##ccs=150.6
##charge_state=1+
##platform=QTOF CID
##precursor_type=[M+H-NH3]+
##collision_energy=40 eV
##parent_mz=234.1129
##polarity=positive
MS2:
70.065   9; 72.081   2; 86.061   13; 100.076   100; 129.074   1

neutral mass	250.1317
fragments	100.076 C5H10NO+; 86.061 C4H8NO+; 70.065 C4H8N+
formula	C13H18N2O3
smiles	C(Oc1ccc(CN)cc1)C(=O)N1CCOCC1
